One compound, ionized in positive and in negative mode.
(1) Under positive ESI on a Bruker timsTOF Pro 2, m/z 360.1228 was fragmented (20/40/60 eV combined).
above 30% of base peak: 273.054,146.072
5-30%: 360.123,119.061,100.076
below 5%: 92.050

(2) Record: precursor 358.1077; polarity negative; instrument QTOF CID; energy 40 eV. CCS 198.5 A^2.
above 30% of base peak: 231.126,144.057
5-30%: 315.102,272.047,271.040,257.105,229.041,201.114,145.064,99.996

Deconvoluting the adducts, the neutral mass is 359.1155 from 360.1228 as [M+H]+; 359.1150 from 358.1077 as [M-H]-.
formula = C17H18ClN5O2
fragments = from the [M+H]+ precursor, 273.054 C13H10ClN4O+, 146.072 C8H8N3+, 119.061 C7H7N2+, 100.076 C5H10NO+
smiles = O=C(Nc1ccc2nc(CN3CCOCC3)[nH]c2c1)c1cc(Cl)c[nH]1
name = 4-chloro-N-{2-[(morpholin-4-yl)methyl]-1H-1,3-benzodiazol-6-yl}-1H-pyrrole-2-carboxamide
